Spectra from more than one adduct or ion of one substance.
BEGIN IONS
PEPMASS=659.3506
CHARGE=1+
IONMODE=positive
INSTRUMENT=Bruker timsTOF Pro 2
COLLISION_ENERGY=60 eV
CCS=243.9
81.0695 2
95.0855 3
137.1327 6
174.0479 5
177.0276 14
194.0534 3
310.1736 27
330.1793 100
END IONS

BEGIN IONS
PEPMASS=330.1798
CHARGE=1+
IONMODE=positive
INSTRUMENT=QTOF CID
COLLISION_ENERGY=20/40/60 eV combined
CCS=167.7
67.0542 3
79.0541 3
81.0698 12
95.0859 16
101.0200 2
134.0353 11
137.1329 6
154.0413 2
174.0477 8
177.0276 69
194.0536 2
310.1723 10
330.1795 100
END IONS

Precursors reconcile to 329.1717 from 659.3506 as [2M+H]+, 329.1725 from 330.1798 as [M+H]+.
From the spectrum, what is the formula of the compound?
C16H22F3N3O
Formula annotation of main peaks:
from the [2M+H]+ precursor, 330.1793 C16H23F3N3O+, 137.1327 C10H17+, 95.0855 C7H11+
Which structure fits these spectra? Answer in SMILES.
Cn1ncc(C(=O)N2CC3(C)CC2CC(C)(C)C3)c1C(F)(F)F
Which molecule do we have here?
1,3,3-trimethyl-6-[1-methyl-5-(trifluoromethyl)-1H-pyrazole-4-carbonyl]-6-azabicyclo[3.2.1]octane
